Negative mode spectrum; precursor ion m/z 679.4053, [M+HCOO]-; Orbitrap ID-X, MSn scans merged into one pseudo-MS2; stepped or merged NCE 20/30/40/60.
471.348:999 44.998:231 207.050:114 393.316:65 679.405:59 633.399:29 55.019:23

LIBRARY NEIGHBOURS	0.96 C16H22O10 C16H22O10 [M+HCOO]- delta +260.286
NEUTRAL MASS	634.4081
FORMULA	C36H58O9
FRAGMENTS	471.348 C30H47O4-, 207.050 C7H11O7-, 44.998 CHO2-
CLASS	Prenol lipids
SMILES	CC1(C)CCC2(C(=O)OC3OC(CO)C(O)C(O)C3O)CCC3(C)C(=CCC4C5(C)CCC(O)C(C)(CO)C5CCC43C)C2C1
